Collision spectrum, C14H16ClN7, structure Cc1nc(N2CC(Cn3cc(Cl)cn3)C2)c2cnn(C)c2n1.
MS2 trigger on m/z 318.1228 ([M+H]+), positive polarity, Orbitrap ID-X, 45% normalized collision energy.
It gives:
[81.0571 2]
[115.0055 7]
[119.0602 3]
[128.0261 3]
[147.0663 12]
[155.0368 33]
[176.0930 42]
[201.1009 3]
[216.1244 100]
[318.1226 7]
